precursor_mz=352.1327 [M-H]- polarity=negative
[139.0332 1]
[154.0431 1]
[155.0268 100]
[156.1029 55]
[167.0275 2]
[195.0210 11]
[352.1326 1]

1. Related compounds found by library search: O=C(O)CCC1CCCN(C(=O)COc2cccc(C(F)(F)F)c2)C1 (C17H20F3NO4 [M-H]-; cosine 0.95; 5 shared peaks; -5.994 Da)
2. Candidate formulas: C9H17F6N7O (+0.3 ppm), C11H21ClF5N5 (-1.7 ppm), C18H24ClNO4 (+1.7 ppm), C16H21ClFN5O (-5.4 ppm), C17H21F2N3OS (+7.5 ppm); 64 CHNOPSFCl formulas within 10 ppm
3. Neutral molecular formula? C18H24ClNO4
4. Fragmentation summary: 195.0210 C10H8ClO2-, 156.1029 C8H14NO2-, 155.0268 C8H8ClO-
5. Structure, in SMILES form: Cc1cc(OCC(=O)N2CCCC(CCC(=O)O)C2)cc(C)c1Cl
6. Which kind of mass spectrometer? Bruker timsTOF Pro 2
7. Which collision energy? 40 eV
8. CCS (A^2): 196.6
